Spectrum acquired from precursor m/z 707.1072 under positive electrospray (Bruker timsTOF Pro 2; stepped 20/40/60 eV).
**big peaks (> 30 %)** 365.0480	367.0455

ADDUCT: [2M+Na]+
FORMULA: C18H15ClN2OS
